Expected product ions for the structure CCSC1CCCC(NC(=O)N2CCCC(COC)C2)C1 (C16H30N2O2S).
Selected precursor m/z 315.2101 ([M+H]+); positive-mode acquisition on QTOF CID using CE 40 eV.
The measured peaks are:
70.0646 [48]
79.0541 [92]
81.0697 [329]
96.0811 [286]
98.0603 [49]
98.0966 [687]
102.0552 [978]
112.1122 [65]
124.0760 [298]
130.1232 [999]
143.0892 [46]
156.1025 [370]
Collision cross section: 174.3
